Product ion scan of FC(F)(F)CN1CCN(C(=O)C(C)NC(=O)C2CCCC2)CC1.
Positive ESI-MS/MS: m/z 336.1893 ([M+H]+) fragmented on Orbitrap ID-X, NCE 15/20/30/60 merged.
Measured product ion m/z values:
44.049;23 C2H6N+|69.070;29 C5H9+|97.065;3 C6H9O+|106.046;2 C4H6F2N+|126.052;11 C4H7F3N+|140.107;9 C8H14NO+|168.102;23 C9H14NO2+|169.095;100 C6H12F3N2+
